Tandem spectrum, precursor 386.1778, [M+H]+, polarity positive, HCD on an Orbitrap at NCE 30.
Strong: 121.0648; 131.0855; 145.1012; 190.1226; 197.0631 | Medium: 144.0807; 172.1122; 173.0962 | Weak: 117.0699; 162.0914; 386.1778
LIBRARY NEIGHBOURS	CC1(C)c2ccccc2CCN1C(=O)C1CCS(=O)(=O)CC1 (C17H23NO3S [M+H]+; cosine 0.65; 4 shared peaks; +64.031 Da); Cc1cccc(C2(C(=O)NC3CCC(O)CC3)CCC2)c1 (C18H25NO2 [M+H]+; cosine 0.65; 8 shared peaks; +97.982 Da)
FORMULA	C22H27NO3S
SMILES	CCS(=O)(=O)c1ccc(C(C)NC(=O)C2(c3cccc(C)c3)CCC2)cc1
